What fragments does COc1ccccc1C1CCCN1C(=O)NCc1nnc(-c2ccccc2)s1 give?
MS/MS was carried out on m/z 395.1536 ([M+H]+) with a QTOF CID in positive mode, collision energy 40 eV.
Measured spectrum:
91.055:110 121.011:257 121.065:311 146.073:52 161.097:640 163.033:267 175.033:999 177.029:54 178.123:88 192.060:174 204.102:208 218.039:90
CCS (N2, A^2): 196.8
